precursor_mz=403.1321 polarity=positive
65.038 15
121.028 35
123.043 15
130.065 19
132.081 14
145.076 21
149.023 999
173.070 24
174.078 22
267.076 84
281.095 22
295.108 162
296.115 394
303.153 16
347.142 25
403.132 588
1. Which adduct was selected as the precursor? [M+H]+
2. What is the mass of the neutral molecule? 402.1249
3. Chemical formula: C20H22N2O5S
4. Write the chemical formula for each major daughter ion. 296.115 C17H16N2O3+, 295.108 C17H15N2O3+, 267.076 C15H11N2O3+, 149.023 C8H5O3+, 121.028 C7H5O2+
5. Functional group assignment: amide, aniline nitrogen, sulfonamide, benzene ring
6. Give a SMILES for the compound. CCCS(=O)(=O)N1CCCc2ccc(NC(=O)c3ccc4c(c3)OCO4)cc21
7. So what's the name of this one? N-[1-(propane-1-sulfonyl)-1,2,3,4-tetrahydroquinolin-7-yl]-2H-1,3-benzodioxole-5-carboxamide
8. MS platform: Orbitrap ID-X
9. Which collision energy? merged NCE 20/30/60
